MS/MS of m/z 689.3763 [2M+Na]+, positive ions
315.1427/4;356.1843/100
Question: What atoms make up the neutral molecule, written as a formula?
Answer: C19H27NO4
Question: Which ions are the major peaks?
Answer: 356.1843 C19H27NNaO4+
Question: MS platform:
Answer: Bruker timsTOF Pro 2
Question: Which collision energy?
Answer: 40 eV
Question: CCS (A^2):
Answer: 269.3
